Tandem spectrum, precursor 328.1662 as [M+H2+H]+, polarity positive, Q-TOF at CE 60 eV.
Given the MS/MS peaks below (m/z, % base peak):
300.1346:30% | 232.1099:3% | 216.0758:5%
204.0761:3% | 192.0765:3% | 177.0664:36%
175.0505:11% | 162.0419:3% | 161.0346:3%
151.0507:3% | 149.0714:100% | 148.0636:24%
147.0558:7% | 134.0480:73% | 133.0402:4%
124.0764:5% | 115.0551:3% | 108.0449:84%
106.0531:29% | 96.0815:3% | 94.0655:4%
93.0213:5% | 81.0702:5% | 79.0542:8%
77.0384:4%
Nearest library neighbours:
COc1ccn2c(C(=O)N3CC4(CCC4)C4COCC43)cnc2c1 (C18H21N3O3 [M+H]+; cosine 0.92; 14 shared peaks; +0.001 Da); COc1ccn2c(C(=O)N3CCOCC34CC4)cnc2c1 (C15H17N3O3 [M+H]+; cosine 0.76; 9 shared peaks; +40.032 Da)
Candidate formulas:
C9H21FN7O3P (+1.6 ppm), C18H19N3O3 (+1.9 ppm), C10H24ClN7OS (-5.8 ppm); 38 CHNOPSFCl formulas within 10 ppm
Chemical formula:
C18H19N3O3
Formula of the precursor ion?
C18H22N3O3+
Structure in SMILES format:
NC(=O)CC1CCN(C(=O)c2ncccc2Oc2ccccc2)C1
